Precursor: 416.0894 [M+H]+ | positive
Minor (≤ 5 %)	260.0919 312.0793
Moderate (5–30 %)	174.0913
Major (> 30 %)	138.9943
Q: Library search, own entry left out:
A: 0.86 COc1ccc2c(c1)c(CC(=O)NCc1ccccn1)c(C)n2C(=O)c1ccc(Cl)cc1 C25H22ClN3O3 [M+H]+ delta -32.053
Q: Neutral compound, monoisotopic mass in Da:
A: 415.0823
Q: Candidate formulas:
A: C25H12F3NO2 (+0.3 ppm), C21H18ClNO6 (-0.3 ppm), C12H19F5NO7P (+0.5 ppm), C9H18ClF4N7O3S (+1.1 ppm), C13H23FN3O5PS2 (+4.9 ppm); 113 CHNOPSFCl formulas within 5 ppm
Q: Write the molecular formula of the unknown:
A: C21H18ClNO6
Q: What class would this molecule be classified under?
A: Organoheterocyclic compounds > Indoles and derivatives > Benzoylindoles
Q: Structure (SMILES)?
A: COc1ccc2c(c1)c(CC(=O)OCC(=O)O)c(C)n2C(=O)c1ccc(Cl)cc1
Q: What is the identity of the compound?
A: acemetacin
Q: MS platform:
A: Orbitrap ID-X
Q: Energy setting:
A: NCE 20
